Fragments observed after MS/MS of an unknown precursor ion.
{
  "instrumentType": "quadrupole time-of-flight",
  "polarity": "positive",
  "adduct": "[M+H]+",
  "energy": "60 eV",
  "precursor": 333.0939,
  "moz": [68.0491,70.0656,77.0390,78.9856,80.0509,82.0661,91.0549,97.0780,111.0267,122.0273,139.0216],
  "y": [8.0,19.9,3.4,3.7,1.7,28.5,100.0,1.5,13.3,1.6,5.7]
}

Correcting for [M+H]+, the parent compound comes out at 333.0939 - 1.0073 = 332.0866 Da.
Entry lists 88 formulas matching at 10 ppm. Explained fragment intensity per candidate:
C11H14F2N6O2S -0.2 ppm, 99%
C13H20N2O4S2 +0.5 ppm, 99%
C9H16F3N4O4P +1.5 ppm, 99%
C12H18FN4O2PS -1.8 ppm, 99%
C8H15F3N6O3S -3.7 ppm, 99%
Result: C13H20N2O4S2 (+0.5 ppm, RDBE 5). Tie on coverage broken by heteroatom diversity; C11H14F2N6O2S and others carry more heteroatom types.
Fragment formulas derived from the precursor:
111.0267 C6H7S+, loss of C7H14N2O4S
91.0549 C7H7+, loss of C6H14N2O4S2
82.0661 C5H8N+, loss of C8H13NO4S2
70.0656 C4H8N+, loss of C9H13NO4S2
68.0491 C4H6N+, loss of C9H15NO4S2
What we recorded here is N-[2-(N-cyclopropyl-4-methylbenzenesulfonamido)ethyl]methanesulfonamide, with formula C13H20N2O4S2 and SMILES Cc1ccc(S(=O)(=O)N(CCNS(C)(=O)=O)C2CC2)cc1.
